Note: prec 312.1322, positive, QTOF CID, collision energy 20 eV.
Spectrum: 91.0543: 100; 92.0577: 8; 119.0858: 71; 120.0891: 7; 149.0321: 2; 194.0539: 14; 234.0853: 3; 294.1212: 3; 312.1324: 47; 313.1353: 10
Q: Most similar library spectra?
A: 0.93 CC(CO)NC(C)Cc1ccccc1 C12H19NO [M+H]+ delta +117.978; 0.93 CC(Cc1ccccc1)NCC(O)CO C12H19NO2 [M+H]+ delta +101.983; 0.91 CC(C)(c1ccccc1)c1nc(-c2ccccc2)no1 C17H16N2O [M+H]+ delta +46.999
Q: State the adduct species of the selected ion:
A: [M+H]+
Q: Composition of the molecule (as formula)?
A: C15H16F3N3O
Q: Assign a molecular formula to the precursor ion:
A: C15H17F3N3O+
Q: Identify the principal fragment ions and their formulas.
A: 194.0539 C6H7F3N3O+; 119.0858 C9H11+; 91.0543 C7H7+
Q: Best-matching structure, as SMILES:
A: CC(CNC(=O)Cn1ccc(C(F)(F)F)n1)c1ccccc1
